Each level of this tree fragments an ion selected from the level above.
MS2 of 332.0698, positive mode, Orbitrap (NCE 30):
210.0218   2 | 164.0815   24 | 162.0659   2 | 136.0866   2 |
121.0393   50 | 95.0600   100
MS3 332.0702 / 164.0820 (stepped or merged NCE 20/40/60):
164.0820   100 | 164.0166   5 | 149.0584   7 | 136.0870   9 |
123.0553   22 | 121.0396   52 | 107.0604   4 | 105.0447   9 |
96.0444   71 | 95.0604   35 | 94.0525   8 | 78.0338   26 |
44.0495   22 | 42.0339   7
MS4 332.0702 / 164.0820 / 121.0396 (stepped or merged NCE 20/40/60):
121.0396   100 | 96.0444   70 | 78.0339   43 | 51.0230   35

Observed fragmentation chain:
C15H14N3O4S+, minus C7H4O3S gives C8H10N3O+, minus C2H5N gives C6H5N2O+
{"adduct": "[M+H]+", "formula": "C15H13N3O4S", "smiles": "N(C(=O)C1=C(O)c2ccccc2S(=O)(=O)N1C)c1ccccn1", "name": "piroxicam"}
